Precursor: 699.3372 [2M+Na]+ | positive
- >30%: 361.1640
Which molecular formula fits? C19H22N4O2
Which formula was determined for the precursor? C38H44N8NaO4+
Exercise: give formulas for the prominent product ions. 361.1640 C19H22N4NaO2+
MS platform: Bruker timsTOF Pro 2
Which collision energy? 40 eV
CCS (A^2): 265.7
